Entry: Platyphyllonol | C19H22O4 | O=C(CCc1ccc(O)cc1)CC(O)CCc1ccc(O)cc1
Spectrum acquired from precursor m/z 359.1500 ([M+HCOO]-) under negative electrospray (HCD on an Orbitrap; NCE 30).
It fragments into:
149.0605	100	C9H9O2-
163.0762	9	C10H11O2-
313.1427	7	C19H21O4-
